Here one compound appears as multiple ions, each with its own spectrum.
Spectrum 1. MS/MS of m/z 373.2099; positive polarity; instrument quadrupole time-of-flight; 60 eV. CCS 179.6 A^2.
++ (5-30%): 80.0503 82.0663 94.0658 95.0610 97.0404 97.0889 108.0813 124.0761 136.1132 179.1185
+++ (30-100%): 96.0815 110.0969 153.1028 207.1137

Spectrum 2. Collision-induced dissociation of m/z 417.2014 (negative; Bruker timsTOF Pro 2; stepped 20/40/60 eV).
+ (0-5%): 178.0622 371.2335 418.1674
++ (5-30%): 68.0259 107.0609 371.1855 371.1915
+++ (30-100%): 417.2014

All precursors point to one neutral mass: 372.2026 from 373.2099 as [M+H]+, 372.2032 from 417.2014 as [M+HCOO]-.
{"formula": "C17H24N8O2", "fragments": "from the [M+H]+ precursor, 207.1137 C11H15N2O2+; 153.1028 C8H13N2O+; 110.0969 C7H12N+; 108.0813 C7H10N+; 96.0815 C6H10N+", "smiles": "O=C(CCn1ccnn1)N1CC2CCCN(C(=O)CCn3ccnn3)C2C1"}
